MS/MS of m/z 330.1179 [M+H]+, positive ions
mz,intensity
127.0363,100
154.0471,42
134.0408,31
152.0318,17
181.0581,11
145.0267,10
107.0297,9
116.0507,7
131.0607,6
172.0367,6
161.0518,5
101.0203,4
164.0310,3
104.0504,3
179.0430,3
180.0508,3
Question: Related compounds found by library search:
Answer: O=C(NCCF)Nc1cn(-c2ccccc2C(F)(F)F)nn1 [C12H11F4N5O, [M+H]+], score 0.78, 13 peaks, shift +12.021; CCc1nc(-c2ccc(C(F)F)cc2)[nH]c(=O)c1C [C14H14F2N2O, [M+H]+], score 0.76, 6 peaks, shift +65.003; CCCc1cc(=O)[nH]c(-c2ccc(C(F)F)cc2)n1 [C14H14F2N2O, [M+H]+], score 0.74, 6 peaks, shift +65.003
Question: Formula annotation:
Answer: C13H14F3N5O2
Question: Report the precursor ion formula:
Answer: C13H15F3N5O2+
Question: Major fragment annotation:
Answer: 145.0267 C7H4F3+, 107.0297 C7H4F+
Question: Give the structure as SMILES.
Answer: CC(CO)NC(=O)Nc1cn(-c2ccccc2C(F)(F)F)nn1
Question: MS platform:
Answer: Bruker timsTOF Pro 2
Question: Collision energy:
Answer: 60 eV
Question: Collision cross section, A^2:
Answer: 170.1
